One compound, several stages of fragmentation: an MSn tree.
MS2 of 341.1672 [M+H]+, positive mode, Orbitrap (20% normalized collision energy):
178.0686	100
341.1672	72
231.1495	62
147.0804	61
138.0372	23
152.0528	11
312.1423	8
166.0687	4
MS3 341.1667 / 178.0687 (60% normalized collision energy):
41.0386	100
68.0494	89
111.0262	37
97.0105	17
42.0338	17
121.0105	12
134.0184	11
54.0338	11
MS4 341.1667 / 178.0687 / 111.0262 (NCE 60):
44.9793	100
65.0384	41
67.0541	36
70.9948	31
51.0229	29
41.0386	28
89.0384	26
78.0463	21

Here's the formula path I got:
C20H25N2OS+, minus C10H13NO gives C10H12NS+, minus C4H5N gives C6H7S+
Deduce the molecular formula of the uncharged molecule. C20H24N2OS
Report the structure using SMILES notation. CCCc1ccc(C(=O)N2CC(N3CCc4sccc4C3)C2)cc1
